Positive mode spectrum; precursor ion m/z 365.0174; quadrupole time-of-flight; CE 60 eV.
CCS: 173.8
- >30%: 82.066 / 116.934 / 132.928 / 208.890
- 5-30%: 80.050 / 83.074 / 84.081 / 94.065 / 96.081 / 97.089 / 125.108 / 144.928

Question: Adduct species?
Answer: [M+H]+
Question: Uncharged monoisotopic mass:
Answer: 364.0092
Question: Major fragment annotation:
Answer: 208.890 C4H2BrO3S+; 116.934 C3H2Br+; 82.066 C5H8N+
Question: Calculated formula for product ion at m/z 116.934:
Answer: C3H2Br+
Question: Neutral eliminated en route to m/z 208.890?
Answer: C8H16N2O
Question: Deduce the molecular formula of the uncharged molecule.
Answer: C12H17BrN2O4S
Question: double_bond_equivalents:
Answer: 5
Question: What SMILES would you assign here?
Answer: C12CCN(C)CC1N(S(=O)(=O)c1ccc(Br)o1)CCO2
